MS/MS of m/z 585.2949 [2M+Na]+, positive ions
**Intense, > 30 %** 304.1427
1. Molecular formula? C17H19N3O
2. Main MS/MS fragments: 304.1427 C17H19N3NaO+
3. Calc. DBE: 10
4. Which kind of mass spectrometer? Bruker timsTOF Pro 2
5. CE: 20/40/60 eV combined
6. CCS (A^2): 271.4
